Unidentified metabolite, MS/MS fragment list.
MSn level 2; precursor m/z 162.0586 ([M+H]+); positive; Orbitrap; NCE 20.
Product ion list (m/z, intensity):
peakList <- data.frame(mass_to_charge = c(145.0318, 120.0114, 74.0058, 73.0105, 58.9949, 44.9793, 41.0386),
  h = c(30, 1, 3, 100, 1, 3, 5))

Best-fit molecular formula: C6H11NO2S
Based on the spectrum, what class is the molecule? Organic acids and derivatives > Carboxylic acids and derivatives > Amino acids, peptides, and analogues
Which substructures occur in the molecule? carboxylic acid, primary amine, thioether
Identity: S-allyl-L-cysteine
Output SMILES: C=CCSCC(N)C(=O)O
